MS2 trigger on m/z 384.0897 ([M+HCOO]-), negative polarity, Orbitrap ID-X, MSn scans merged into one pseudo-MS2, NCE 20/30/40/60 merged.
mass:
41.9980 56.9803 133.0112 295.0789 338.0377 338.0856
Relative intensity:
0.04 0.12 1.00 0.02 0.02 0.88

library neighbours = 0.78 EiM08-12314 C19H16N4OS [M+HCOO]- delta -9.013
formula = C19H17NO3S
precursor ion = C20H18NO5S-
diagnostic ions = 41.9980 = cyanate
name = propyl 4-[(1-benzothien-3-ylcarbonyl)amino]benzoate
smiles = CCCOC(=O)c1ccc(NC(=O)c2csc3ccccc23)cc1
